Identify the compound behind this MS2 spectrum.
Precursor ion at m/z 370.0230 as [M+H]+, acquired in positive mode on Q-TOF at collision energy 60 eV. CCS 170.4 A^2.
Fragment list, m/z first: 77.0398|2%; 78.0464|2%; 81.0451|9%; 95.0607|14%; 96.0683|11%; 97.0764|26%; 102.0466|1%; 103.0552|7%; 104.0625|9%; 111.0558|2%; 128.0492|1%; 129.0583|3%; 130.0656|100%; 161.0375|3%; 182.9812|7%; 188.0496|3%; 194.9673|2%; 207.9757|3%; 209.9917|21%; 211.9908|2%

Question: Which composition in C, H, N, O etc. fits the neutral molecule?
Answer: C14H16BrN3O2S
Question: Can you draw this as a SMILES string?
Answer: Cc1cnn(C)c1S(=O)(=O)N1CCc2cccc(Br)c2C1
